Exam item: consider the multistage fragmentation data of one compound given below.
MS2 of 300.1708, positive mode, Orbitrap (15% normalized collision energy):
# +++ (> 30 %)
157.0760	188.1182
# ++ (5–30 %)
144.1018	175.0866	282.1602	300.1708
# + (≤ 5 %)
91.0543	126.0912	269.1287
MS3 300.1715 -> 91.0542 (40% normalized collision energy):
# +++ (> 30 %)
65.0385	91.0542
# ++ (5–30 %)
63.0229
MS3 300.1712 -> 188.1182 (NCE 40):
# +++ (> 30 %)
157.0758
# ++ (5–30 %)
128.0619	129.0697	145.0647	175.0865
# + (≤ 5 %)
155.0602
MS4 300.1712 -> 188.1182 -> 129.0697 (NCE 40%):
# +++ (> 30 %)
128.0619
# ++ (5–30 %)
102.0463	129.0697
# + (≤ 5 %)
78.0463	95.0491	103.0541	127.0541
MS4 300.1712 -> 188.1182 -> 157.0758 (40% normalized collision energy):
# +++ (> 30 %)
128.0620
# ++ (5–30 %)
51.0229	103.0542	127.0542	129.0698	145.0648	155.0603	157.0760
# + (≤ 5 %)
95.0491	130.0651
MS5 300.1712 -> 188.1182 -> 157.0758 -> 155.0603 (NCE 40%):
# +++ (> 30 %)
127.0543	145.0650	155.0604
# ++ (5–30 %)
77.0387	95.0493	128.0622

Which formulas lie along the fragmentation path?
C17H22N3O2+ -(C6H8O2)-> C11H14N3+ -(CH5N3)-> C10H9+
C17H22N3O2+ -(C6H8O2)-> C11H14N3+ -(CH5N)-> C10H9N2+ -(H2)-> C10H7N2+
ADDUCT: [M+H]+
FORMULA: C17H21N3O2
SMILES: CN(Cc1cc(-c2ccccc2)n[nH]1)C(=O)C1(O)CCCC1
